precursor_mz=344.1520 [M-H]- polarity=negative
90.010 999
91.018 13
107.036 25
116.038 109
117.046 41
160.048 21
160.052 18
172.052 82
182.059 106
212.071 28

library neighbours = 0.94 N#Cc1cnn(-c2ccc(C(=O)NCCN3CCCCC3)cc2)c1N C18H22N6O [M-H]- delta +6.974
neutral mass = 345.1590
formula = C20H19N5O
smiles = C(=O)(NCCc1cccc(C)c1)c1ccc(-n2ncc(C#N)c2N)cc1
instrument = Bruker timsTOF Pro 2
collision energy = 60 eV
ccs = 195.3
